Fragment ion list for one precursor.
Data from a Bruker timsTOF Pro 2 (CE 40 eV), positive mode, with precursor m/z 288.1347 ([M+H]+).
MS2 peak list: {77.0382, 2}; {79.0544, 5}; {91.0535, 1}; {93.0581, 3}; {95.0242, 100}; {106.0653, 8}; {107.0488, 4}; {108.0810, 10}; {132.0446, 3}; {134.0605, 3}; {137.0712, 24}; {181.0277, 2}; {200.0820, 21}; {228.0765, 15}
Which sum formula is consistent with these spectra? C15H17N3O3. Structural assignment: Cc1ccc(NC(=O)c2cnn(C(C)C)c2)cc1C(=O)O.
